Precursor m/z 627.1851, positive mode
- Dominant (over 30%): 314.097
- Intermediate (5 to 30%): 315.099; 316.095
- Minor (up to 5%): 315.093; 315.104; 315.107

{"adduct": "[2M+H]+", "formula": "C16H15N3O2S", "instrument": "Bruker timsTOF Pro 2", "collision_energy": "20 eV", "ccs": "250.6"}
